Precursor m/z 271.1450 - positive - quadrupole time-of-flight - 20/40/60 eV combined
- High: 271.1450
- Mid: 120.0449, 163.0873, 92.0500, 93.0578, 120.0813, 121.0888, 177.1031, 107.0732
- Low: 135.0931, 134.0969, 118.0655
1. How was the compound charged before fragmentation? [M+H]+
2. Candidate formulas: C10H24Cl2N4 (-0.3 ppm), C9H18N8S (+0.8 ppm), C16H18N2O2 (+3.3 ppm), C15H23ClO2 (-3.5 ppm), C8H22N4O4S (+5.7 ppm); 19 CHNOPSFCl formulas within 10 ppm
3. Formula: C16H18N2O2
4. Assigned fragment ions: 163.0873 C9H11N2O+, 120.0813 C8H10N+, 120.0449 C7H6NO+, 93.0578 C6H7N+, 92.0500 C6H6N+
5. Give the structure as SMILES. Cc1ncccc1C(=O)NCC(C)Oc1ccccc1
6. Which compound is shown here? 2-methyl-N-(2-phenoxypropyl)pyridine-3-carboxamide
